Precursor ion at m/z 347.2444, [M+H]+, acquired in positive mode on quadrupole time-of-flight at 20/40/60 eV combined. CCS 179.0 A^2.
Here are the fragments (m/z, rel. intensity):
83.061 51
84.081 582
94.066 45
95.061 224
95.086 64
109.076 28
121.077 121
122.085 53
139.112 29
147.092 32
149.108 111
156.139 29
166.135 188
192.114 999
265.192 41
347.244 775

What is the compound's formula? C19H30N4O2. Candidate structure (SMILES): Cn1nccc1C1CCCCN1C(=O)NC1CCCC12CCOCC2.
